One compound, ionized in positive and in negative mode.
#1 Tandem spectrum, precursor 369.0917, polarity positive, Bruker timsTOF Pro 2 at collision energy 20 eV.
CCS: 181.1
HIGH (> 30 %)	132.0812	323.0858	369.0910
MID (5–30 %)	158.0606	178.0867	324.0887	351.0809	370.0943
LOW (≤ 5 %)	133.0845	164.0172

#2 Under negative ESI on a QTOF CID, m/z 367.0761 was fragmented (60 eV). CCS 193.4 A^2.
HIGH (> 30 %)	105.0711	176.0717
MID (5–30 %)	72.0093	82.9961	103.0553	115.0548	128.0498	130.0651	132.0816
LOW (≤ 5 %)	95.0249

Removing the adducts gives 368.0844 from 369.0917 as [M+H]+, 368.0834 from 367.0761 as [M-H]-.
1. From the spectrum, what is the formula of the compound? C19H16N2O4S
2. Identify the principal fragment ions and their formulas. from the [M-H]- precursor, 176.0717 C10H10NO2-, 130.0651 C9H8N-, 105.0711 C8H9-, 103.0553 C8H7-, 82.9961 C4H3S-
3. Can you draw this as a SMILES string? O=C(O)C1Cc2ccccc2CN1C(=O)Cc1coc(-c2cccs2)n1
